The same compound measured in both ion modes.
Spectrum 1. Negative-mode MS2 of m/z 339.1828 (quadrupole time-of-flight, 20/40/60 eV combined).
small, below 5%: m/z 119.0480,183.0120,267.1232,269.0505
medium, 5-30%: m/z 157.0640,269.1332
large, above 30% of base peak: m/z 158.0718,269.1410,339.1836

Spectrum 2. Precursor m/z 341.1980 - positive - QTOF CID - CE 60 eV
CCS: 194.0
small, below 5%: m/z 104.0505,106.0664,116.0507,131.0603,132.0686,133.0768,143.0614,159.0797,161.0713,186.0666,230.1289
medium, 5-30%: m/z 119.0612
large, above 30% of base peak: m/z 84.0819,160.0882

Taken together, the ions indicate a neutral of 340.1901 from 339.1828 as [M-H]-, 340.1907 from 341.1980 as [M+H]+.
Composition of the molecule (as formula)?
C19H24N4O2
Fragmentation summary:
from the [M-H]- precursor, 269.1410 C15H17N4O-, 267.1232 C15H15N4O-, 158.0718 C9H8N3-, 157.0640 C11H9O-
Compound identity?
1-butanoyl-N-[4-(1H-imidazol-2-yl)phenyl]piperidine-2-carboxamide
Which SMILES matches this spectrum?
CCCC(=O)N1CCCCC1C(=O)Nc1ccc(-c2ncc[nH]2)cc1
